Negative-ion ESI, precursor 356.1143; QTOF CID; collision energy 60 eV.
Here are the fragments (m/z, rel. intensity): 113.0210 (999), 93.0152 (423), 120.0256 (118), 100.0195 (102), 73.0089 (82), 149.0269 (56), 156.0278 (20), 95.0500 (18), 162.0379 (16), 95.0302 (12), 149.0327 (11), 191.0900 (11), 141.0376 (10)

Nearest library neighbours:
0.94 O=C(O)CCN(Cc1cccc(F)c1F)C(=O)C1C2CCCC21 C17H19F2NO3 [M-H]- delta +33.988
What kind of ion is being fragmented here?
[M-H]-
Which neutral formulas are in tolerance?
C20H23NOS2 (-1.5 ppm), C17H21F2NO3S (+1.6 ppm), C13H25Cl2N3O4 (-1.8 ppm); 75 CHNOPSFCl formulas within 10 ppm
Top-ranked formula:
C17H21F2NO3S
Rings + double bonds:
7
Output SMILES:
O=C(O)CCN(Cc1cccc(F)c1F)C(=O)CC1CCSCC1
